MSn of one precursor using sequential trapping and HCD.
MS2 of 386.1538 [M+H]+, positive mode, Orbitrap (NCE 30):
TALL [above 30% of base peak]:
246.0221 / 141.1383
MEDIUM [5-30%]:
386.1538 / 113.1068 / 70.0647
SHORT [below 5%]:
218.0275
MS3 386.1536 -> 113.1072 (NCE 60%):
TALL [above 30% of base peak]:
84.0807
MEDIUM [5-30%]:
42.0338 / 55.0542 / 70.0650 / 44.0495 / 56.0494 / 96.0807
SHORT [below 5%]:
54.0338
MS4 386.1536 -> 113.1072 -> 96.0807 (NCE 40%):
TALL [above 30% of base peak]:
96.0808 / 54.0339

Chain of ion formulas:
C20H24N3O3S+ -(C14H11NO3S)-> C6H13N2+ -(H3N)-> C6H10N+
Question: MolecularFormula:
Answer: C20H23N3O3S
Question: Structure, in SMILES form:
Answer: C1CCCN1C1CCN(C(=O)Cc2csc(-c3ccc4c(c3)OCO4)n2)C1
